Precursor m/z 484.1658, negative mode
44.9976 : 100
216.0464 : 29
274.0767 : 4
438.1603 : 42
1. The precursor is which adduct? [M+HCOO]-
2. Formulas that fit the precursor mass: C22H25N5O3S (-0.5 ppm), C18H29F3N3O2PS (+1.3 ppm), C19H31F2NO4S2 (+3.1 ppm), C15H27F5N3O4P (+3.8 ppm), C20H30N3O4PS (-4.3 ppm); 90 CHNOPSFCl formulas within 5 ppm
3. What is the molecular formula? C22H25N5O3S
4. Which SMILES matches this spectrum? COc1ccc(CCNC(=O)CSc2nnc3n2CCN3c2ccccc2)cc1OC
5. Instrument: Orbitrap ID-X
6. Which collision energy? NCE 20%
